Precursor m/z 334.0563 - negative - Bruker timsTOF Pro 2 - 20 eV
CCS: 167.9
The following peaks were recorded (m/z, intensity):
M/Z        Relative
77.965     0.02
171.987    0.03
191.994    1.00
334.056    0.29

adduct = [M-H]-
candidate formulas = C13H15F2NO5S (-1.0 ppm), C10H18N5O2PS2 (-1.1 ppm), C9H22NO6PS2 (+2.9 ppm), C11H21Cl2FNO3P (+4.7 ppm), C14H20Cl2NO2P (+8.1 ppm); 87 CHNOPSFCl formulas within 10 ppm
formula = C13H15F2NO5S
fragments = 171.987 C6H3FNO2S-
smiles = O=C(O)C1(CNS(=O)(=O)c2c(F)cccc2F)CCOCC1
